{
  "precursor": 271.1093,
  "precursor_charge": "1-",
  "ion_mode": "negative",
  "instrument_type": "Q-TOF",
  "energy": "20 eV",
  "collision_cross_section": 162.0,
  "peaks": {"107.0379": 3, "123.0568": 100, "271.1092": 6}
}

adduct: [M-H]-
formula: C15H16N2O3
fragments: 123.0568 C6H7N2O-; 107.0379 C6H5NO-
smiles: COc1cccc(CC(=O)NCc2ncccc2O)c1
name: N-[(3-hydroxypyridin-2-yl)methyl]-2-(3-methoxyphenyl)acetamide
